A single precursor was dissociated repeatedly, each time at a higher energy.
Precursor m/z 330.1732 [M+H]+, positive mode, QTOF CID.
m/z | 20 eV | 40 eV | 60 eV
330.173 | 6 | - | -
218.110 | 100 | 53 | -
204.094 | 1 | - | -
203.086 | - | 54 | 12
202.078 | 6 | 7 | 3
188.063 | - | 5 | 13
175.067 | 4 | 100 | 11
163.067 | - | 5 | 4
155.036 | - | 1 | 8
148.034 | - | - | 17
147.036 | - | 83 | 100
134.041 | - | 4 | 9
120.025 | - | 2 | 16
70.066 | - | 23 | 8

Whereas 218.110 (C12H13FN3+) is the most intense fragment under gentle conditions, 147.036 (C8H4FN2+) prevails under harsh ones.
Which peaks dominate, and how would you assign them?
218.110 C12H13FN3+, 188.063 C10H7FN3+, 175.067 C10H8FN2+, 147.036 C8H4FN2+, 120.025 C7H3FN+, 70.066 C4H8N+
Write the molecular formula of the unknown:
C17H20FN5O
Top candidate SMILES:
CC(C)c1nc(CN2CCN(c3ccc(C#N)cc3F)CC2)no1
What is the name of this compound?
3-fluoro-4-(4-{[5-(propan-2-yl)-1,2,4-oxadiazol-3-yl]methyl}piperazin-1-yl)benzonitrile
